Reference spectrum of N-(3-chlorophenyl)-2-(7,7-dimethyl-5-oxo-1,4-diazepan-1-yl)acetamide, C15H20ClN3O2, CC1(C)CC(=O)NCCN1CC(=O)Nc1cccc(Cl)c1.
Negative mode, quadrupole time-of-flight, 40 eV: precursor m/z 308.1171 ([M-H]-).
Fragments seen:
(96.0455 15%) = C5H6NO-, (126.0119 100%) = C6H5ClN-, (226.0759 22%) = C10H13ClN3O-, (266.1062 16%) = C13H17ClN3O-
CCS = 174.8
